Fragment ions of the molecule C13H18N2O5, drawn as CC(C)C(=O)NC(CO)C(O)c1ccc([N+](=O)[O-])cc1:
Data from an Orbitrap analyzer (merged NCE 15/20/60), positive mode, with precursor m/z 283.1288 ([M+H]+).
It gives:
HIGH, > 30 %:
177.066; 195.076; 265.118
MID, 5–30 %:
41.038; 43.054; 119.073; 130.065; 131.073; 165.066; 213.087; 247.108; 283.129
